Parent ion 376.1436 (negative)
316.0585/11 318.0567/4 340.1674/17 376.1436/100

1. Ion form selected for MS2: [M+Cl]-
2. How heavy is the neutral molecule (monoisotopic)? 341.1739
3. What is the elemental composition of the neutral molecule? C19H23N3O3
4. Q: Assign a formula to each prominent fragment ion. 340.1674 C19H22N3O3-
5. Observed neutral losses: ClH (hydrogen chloride) to 340.1674
6. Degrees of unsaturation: 10
7. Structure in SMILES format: Cc1cccc(OCC(=O)NCCCNC(=O)c2ccc(C)nc2)c1
8. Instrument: Orbitrap ID-X
9. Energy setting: NCE 15/20/60 merged
